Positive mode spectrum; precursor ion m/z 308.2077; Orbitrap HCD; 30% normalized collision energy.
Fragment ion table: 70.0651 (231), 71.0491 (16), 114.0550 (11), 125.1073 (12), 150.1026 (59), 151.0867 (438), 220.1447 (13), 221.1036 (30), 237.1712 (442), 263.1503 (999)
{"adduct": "[M+H]+", "formula": "C15H25N5O2", "fragments": "263.1503 C13H19N4O2+; 237.1712 C12H21N4O+; 151.0867 C8H11N2O+; 150.1026 C8H12N3+; 70.0651 C4H8N+", "smiles": "C(C)NC(=O)N1CCC(NC(=O)c2cc(C(C)C)nn2C)C1"}
